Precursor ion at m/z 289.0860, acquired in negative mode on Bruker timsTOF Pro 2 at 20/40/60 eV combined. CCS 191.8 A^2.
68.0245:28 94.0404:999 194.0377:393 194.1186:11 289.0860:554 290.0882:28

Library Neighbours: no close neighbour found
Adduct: [M-H]-
Formula: C14H15ClN4O
Rdbe: 9
Smiles: c1ccc(C2CC2C(=O)NC(C)c2nc[nH]n2)cc1Cl
